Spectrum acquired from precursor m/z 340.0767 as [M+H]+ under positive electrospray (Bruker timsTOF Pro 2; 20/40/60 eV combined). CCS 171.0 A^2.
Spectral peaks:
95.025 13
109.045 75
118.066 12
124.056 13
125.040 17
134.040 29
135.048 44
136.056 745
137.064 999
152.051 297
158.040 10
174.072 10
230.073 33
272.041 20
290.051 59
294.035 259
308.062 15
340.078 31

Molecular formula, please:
C14H14FN3O4S
Proposed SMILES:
CCOC(=O)c1cn[nH]c1S(=O)(=O)N1CCc2c(F)cccc21
Chemical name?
ethyl 5-[(4-fluoro-2,3-dihydro-1H-indol-1-yl)sulfonyl]-1H-pyrazole-4-carboxylate
